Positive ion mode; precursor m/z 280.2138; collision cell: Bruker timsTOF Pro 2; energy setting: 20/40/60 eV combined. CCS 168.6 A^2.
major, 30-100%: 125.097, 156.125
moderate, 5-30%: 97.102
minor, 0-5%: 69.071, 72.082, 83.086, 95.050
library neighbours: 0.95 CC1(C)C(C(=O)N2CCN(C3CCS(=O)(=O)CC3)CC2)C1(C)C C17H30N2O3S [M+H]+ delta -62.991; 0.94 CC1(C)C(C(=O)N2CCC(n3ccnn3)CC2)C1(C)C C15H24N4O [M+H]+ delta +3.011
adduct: [M+H]+
neutral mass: 279.2059
candidate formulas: C14H25N5O (+2.2 ppm), C12H30N3O2P (-3.7 ppm), C13H30ClN3O (-4.4 ppm), C13H29NO5 (+7.0 ppm); 6 CHNOPSFCl formulas within 10 ppm
formula: C14H25N5O
smiles: CC(C)N(CCc1nn[nH]n1)C(=O)C1C(C)(C)C1(C)C
